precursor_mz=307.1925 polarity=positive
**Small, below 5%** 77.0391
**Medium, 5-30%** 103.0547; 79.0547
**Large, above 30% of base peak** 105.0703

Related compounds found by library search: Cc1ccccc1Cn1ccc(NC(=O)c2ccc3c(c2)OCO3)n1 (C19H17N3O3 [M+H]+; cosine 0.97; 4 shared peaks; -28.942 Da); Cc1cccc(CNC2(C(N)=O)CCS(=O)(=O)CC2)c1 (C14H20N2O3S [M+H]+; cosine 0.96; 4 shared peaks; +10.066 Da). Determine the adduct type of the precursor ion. [M+H]+. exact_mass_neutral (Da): 306.1844. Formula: C19H22N4. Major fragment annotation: 105.0703 C8H9+, 103.0547 C8H7+, 79.0547 C6H7+, 77.0391 C6H5+. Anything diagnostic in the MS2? 77.0391 = phenyl. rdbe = 11. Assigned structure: C1CN(Cc2ccc(C)cc2)CCN(c2ncccc2C#N)C1. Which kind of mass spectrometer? Bruker timsTOF Pro 2. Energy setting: 40 eV. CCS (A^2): 172.0.
